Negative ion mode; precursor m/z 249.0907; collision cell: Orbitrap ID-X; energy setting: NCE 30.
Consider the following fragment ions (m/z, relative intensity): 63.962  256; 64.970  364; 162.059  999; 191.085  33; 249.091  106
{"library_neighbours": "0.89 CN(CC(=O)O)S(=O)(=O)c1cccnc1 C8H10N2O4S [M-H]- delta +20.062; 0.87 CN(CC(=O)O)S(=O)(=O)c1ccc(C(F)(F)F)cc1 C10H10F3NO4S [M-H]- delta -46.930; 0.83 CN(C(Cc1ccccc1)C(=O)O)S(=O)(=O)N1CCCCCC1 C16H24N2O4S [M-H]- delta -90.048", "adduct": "[M-H]-", "neutral_mass": "250.0987", "candidate_formulas": "C12H14F4O (-0.4 ppm), C9H18N2O4S (-3.0 ppm), C10H19O5P (+3.9 ppm), C9H15F5O2 (-5.0 ppm); 10 CHNOPSFCl formulas within 5 ppm", "formula": "C9H18N2O4S", "fragments": "191.085 C7H15N2O2S-; 162.059 C6H12NO2S-; 64.970 HO2S-; 63.962 O2S-", "smiles": "N(C)(CC(=O)O)S(=O)(=O)N1CCCCC1C"}
